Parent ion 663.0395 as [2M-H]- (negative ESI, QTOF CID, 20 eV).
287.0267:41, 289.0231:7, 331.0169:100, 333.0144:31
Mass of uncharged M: 332.0234. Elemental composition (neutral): C12H13ClN2O5S.
